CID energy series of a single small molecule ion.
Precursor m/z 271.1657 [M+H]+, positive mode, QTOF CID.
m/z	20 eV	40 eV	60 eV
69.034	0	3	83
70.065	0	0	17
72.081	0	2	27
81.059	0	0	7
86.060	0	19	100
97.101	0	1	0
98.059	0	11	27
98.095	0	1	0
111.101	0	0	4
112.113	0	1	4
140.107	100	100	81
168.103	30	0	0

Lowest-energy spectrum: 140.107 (C8H14NO+) on top. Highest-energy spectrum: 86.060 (C4H8NO+) on top.
Which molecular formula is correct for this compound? C13H22N2O4
Can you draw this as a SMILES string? O=C(O)CCN(C)C(=O)C(C(C)C)N1CCCC1=O
